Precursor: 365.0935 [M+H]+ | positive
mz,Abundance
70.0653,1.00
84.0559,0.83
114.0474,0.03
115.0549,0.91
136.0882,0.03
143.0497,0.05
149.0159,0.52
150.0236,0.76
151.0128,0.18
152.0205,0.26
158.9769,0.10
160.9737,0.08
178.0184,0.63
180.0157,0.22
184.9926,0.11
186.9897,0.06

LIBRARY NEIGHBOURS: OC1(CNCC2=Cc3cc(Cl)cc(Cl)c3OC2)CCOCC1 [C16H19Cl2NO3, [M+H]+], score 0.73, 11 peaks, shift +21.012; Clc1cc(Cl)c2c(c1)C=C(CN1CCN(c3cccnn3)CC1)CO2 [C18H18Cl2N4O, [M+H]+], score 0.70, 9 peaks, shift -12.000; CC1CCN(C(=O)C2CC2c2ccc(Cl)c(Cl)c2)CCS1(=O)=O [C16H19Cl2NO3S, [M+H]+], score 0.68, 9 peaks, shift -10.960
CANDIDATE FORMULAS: C17H18Cl2N4O (+1.3 ppm), C15H13F5N2O3 (+4.4 ppm), C10H20ClF2N4O4P (-4.5 ppm), C16H19ClF2O5 (-7.4 ppm), C13H13ClF4N6 (+9.9 ppm); 142 CHNOPSFCl formulas within 10 ppm
FORMULA: C17H18Cl2N4O
SMILES: Cn1cnnc1C1CCCN1C(=O)C1CC1c1cc(Cl)cc(Cl)c1
INSTRUMENT: Bruker timsTOF Pro 2
COLLISION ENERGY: 60 eV
CCS: 193.9
